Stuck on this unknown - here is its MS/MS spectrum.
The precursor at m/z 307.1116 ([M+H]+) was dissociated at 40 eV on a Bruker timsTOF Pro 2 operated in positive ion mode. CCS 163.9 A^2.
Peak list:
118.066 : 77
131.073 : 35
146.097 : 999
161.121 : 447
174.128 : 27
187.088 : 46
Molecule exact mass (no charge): 306.1038
Which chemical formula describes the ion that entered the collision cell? C15H19N2O3S+
Molecular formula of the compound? C15H18N2O3S
DBE: 8
Annotated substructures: aniline nitrogen, sulfonamide, benzene ring
Compound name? 4,4-dimethyl-1-[(1,2-oxazol-3-yl)methanesulfonyl]-1,2,3,4-tetrahydroquinoline
SMILES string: c1cccc2c1C(C)(C)CCN2S(=O)(=O)Cc1ccon1
